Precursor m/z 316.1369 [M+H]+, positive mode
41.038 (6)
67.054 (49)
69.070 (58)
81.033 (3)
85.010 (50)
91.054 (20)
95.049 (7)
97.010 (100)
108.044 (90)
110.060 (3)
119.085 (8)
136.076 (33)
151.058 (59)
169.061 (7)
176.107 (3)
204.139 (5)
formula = C18H21NO2S
smiles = c1ccsc1C1(C(=O)Nc2ccc(OCC)cc2)CCCC1
instrument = Orbitrap ID-X
collision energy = 60% (normalized)
